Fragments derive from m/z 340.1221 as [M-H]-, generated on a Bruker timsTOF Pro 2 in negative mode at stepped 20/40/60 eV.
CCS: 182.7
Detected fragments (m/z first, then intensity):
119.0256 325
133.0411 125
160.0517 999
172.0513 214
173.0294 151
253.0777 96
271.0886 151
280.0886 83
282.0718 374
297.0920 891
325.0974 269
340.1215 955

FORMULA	C17H16FN5O2
SMILES	COc1ccc(NC(=O)c2cc(F)ccc2C)cc1-n1nnnc1C
NAME	5-fluoro-N-[4-methoxy-3-(5-methyl-1H-1,2,3,4-tetrazol-1-yl)phenyl]-2-methylbenzamide
